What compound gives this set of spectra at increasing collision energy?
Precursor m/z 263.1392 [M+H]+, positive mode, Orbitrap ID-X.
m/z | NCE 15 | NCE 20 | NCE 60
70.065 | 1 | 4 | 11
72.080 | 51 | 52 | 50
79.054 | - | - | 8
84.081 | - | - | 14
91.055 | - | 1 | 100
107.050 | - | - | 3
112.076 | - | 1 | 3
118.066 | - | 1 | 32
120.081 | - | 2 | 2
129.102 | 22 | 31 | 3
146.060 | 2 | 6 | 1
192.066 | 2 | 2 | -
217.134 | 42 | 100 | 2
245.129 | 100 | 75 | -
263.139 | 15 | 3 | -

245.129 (C14H17N2O2+) is most intense at low collision energy but is overtaken by 91.055 (C7H7+) at high collision energy.
fragments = 245.129 C14H17N2O2+, 217.134 C13H17N2O+, 129.102 C6H13N2O+, 118.066 C8H8N+, 91.055 C7H7+, 84.081 C5H10N+, 72.080 C4H10N+, 70.065 C4H8N+
formula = C14H18N2O3
smiles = O=C(NCC(=O)N1CCCC1)C(O)c1ccccc1
